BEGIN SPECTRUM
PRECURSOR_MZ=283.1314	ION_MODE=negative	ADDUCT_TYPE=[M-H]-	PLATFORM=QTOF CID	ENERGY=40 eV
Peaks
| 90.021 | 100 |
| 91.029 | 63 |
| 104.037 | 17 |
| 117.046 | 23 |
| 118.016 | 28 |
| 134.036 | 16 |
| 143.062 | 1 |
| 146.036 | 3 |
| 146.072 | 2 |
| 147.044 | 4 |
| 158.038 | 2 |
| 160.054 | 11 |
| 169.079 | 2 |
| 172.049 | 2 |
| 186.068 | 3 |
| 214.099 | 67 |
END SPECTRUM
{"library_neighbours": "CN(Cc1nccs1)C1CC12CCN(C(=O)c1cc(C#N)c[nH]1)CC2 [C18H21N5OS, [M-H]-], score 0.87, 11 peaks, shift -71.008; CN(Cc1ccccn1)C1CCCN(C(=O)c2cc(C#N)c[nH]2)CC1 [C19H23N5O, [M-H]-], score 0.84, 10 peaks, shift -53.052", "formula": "C14H16N6O", "precursor_ion": "C14H15N6O-", "fragments": "214.099 C12H12N3O-, 117.046 C7H5N2-, 104.037 C6H4N2-, 91.029 C5H3N2-, 90.021 C5H2N2-", "name": "5-{4-[(1H-1,2,3-triazol-1-yl)methyl]piperidine-1-carbonyl}-1H-pyrrole-3-carbonitrile", "smiles": "N#Cc1c[nH]c(C(=O)N2CCC(Cn3ccnn3)CC2)c1"}
